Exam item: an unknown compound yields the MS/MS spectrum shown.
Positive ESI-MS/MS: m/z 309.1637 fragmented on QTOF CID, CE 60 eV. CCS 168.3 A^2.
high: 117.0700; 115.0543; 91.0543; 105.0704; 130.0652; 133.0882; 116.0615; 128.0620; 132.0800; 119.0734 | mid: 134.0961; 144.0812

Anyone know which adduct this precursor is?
[M+H]+
Fragment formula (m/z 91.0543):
C7H7+
Do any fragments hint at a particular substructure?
91.0543 = benzyl/tropylium
Which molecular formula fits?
C16H24N2O2S
Can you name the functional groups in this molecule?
amide, primary amine, thioether, benzene ring, morpholine
Candidate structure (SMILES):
CSCCC(N)C(=O)N1CCOC(c2ccccc2C)C1
Can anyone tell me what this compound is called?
2-amino-1-[2-(2-methylphenyl)morpholin-4-yl]-4-(methylsulfanyl)butan-1-one
